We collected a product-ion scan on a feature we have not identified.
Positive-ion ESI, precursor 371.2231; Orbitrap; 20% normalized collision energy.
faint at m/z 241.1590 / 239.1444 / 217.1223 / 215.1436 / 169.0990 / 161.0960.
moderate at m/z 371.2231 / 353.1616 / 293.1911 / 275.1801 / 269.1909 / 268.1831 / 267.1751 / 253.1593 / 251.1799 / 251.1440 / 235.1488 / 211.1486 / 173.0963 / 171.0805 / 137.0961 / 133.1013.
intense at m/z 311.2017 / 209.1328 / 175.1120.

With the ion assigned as [M+H]+, the free molecule has mass 371.2231 - 1.0073 = 370.2158.
Neutral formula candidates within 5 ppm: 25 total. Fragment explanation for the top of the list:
C21H27FN4O -2.9 ppm, 72%
C23H30O4 +3.8 ppm, 95%
C13H28F2N6O4 +4.9 ppm, 82%
Fragment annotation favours C23H30O4, with a +3.8 ppm error and RDBE of 9.
Peak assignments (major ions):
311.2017 C21H27O2+, loss of acetic acid (C2H4O2)
253.1593 C18H21O+, loss of C5H10O3
209.1328 C16H17+, loss of C7H14O4
175.1120 C12H15O+, loss of C11H16O3
173.0963 C12H13O+, loss of C11H18O3
Substructure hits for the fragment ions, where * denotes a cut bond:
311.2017 *C1(C(C)=O)CCC2C3C=C(C)C4=CC(=O)CCC4C3CCC21C
253.1593 *CCC1C2C=C(C)C3=CC(=O)CCC3C2CCC1(*)C
175.1120 *CC1C(*)C=C(C)C2=CC(=O)CCC21
173.0963 *CC1C(*)C=C(C)C2=CC(=O)CCC21
Spectrum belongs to Nomegestrol acetate (C23H30O4); structure given as C12CCC(OC(C)=O)(C(C)=O)C1(C)CCC1C3CCC(=O)C=C3C(C)=CC12.
Isomers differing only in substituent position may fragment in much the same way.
